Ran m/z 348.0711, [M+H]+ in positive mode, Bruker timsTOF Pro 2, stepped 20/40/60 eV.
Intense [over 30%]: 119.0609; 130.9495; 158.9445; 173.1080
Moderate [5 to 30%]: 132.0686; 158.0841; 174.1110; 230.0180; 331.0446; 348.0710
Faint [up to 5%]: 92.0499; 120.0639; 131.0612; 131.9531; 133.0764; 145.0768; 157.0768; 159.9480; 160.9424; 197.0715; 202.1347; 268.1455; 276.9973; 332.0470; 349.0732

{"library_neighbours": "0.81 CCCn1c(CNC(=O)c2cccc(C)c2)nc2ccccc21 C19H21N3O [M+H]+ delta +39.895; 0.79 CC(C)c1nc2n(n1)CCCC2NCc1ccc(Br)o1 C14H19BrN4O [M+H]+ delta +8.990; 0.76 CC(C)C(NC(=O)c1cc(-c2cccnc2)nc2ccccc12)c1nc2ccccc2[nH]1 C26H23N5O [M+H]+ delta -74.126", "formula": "C16H18BrN3O", "groups": "secondary amine, benzene ring, furan, imidazole, aryl bromide", "smiles": "CC(C)C(NCc1ccc(Br)o1)c1nc2ccccc2[nH]1"}
